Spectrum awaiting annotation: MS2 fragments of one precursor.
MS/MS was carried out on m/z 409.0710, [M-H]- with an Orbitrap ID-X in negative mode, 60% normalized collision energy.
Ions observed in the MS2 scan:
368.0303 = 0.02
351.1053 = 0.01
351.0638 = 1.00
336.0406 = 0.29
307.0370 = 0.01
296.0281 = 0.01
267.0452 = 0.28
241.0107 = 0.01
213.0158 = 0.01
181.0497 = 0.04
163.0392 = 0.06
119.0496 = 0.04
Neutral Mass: 410.0777
Precursor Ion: C20H13F4O5-
Fragments: 351.0638 C18H11F4O3-; 336.0406 C20H7F3O2-
Formula: C20H14F4O5
Rdbe: 12
Groups: carboxylic acid; benzene ring; trifluoromethyl; aryl fluoride
Smiles: CCc1cc2c(=O)c(-c3ccc(F)cc3)c(C(F)(F)F)oc2cc1OCC(=O)O
